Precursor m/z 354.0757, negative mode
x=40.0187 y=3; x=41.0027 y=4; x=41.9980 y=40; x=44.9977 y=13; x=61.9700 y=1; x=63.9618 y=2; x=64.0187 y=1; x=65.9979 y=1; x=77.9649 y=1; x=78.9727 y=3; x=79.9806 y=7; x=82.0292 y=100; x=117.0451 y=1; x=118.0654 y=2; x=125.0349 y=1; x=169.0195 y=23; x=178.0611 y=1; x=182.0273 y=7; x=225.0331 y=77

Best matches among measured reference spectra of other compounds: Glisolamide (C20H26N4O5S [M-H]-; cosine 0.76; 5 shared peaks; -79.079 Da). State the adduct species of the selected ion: [M+HCOO]-. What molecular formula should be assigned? C13H15N3O4S. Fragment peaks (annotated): 225.0331 C9H9N2O3S-, 82.0292 C4H4NO-, 41.9980 CNO-. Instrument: Orbitrap ID-X. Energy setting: 60% (normalized).
